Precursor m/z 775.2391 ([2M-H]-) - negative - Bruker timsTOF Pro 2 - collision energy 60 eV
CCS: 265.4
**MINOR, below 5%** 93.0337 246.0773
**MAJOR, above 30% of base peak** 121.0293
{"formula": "C20H18F2N2O4", "fragments": "121.0293 C7H5O2-", "groups": "amide; lactam; phenol; benzene ring; aryl fluoride", "smiles": "O=C(C1CC(=O)N(c2c(F)cccc2F)C1)N1CCOc2cc(O)ccc2C1", "name": "1-(2,6-difluorophenyl)-4-(8-hydroxy-2,3,4,5-tetrahydro-1,4-benzoxazepine-4-carbonyl)pyrrolidin-2-one"}
